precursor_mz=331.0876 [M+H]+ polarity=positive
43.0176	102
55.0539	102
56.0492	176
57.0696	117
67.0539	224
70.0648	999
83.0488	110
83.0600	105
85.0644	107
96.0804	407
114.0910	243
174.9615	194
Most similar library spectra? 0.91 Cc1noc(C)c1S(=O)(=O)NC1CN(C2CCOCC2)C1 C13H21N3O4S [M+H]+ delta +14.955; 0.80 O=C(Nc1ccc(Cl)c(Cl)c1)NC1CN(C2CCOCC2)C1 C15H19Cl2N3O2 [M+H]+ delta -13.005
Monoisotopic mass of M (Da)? 330.0805
What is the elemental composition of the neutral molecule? C14H19ClN2O3S
Functional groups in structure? tertiary amine, sulfonamide, benzene ring, aryl chloride
SMILES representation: O=S(=O)(NC1CN(C2CCOCC2)C1)c1ccccc1Cl
Instrument: Orbitrap ID-X
Collision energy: NCE 45%
